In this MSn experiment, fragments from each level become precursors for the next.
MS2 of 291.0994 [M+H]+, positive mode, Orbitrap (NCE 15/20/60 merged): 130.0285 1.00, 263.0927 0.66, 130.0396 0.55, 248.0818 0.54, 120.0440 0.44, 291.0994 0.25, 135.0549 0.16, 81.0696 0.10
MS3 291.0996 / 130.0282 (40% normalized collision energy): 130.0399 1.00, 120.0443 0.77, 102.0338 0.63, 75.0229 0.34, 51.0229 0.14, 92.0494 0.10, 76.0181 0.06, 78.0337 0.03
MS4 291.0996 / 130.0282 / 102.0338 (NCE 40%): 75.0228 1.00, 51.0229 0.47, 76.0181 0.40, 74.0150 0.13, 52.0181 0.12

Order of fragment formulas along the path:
C15H11N6O+, minus C7H7N5 gives C8H4NO+, minus CO gives C7H4N+
Formula: C15H10N6O
Smiles: N#Cc1cccc(C(=O)Nc2cccc(-c3nn[nH]n3)c2)c1
